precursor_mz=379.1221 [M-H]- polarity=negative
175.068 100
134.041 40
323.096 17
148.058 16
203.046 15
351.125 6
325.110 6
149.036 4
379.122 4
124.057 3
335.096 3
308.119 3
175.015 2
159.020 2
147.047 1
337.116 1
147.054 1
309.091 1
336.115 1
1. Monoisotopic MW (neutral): 380.1285
2. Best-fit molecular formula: C20H17FN4O3
3. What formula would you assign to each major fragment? 351.125 C19H16FN4O2-; 325.110 C20H13N4O-; 323.096 C17H12FN4O2-; 203.046 C10H7N2O3-; 175.068 C10H8FN2-; 149.036 C7H5N2O2-
4. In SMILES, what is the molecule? Cc1cc(F)ccc1-n1ccc(C(=O)Nc2ccc3c(c2)NC(=O)C(C)O3)n1
5. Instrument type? Bruker timsTOF Pro 2
6. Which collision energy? 40 eV
7. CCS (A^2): 200.7
